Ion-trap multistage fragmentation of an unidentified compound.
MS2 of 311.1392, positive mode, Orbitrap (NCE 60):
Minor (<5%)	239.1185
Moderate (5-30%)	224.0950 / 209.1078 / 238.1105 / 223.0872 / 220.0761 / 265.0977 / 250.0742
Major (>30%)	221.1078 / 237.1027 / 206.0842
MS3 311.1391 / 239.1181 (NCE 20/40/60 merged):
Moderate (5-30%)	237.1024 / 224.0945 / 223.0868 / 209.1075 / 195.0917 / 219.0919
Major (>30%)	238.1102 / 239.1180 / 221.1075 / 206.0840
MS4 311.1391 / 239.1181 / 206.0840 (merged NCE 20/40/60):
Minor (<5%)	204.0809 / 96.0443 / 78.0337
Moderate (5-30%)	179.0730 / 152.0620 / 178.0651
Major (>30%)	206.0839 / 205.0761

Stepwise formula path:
C18H19N2O3+, minus C3H4O2 gives C15H15N2O+, minus CH5O gives C14H10N2+
ADDUCT	[M+H]+
FORMULA	C18H18N2O3
NAME	VEGF Receptor 2 Kinase Inhibitor I
SMILES	CCOC(=O)c1c(C)[nH]c(C=C2C(=O)Nc3ccccc32)c1C
